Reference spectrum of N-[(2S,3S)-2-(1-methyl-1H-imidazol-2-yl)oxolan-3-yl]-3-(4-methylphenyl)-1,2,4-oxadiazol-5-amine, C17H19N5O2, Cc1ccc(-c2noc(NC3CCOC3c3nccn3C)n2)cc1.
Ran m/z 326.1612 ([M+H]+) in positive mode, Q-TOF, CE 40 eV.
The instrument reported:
High [over 30%]: m/z 133.077 [C8H9N2+],159.056 [C9H7N2O+],164.082 [C8H10N3O+],176.082 [C9H10N3O+],194.093
Mid [5 to 30%]: m/z 91.055 [C7H7+],95.061 [C5H7N2+],122.074,123.092 [C7H11N2+],151.087 [C8H11N2O+],163.074,174.067 [C9H8N3O+]
Collision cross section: 176.3
